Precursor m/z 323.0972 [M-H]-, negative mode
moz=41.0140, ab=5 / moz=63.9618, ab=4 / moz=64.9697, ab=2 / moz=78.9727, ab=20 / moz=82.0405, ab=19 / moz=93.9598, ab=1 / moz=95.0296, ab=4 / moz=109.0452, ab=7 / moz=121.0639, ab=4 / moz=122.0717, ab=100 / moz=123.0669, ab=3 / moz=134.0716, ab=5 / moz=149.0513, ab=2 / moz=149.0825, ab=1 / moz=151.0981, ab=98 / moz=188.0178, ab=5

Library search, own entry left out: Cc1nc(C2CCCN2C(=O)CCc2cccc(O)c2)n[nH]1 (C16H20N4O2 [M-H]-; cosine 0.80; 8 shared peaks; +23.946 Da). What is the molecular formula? C14H17FN4O2S. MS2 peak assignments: 151.0981 C7H11N4-; 134.0716 C7H8N3-; 122.0717 C6H8N3-; 121.0639 C6H7N3-; 109.0452 C7H6F-; 95.0296 C6H4F-; 82.0405 C3H4N3-; 78.9727 HNO2S-. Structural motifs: sulfonamide; benzene ring; pyrrolidine; aryl fluoride. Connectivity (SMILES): Cc1nc(C2CCCN2S(=O)(=O)Cc2cccc(F)c2)n[nH]1. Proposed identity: 3-{1-[(3-FLUOROPHENYL)METHANESULFONYL]PYRROLIDIN-2-YL}-5-METHYL-4H-1,2,4-TRIAZOLE. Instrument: Orbitrap ID-X. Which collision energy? NCE 60.
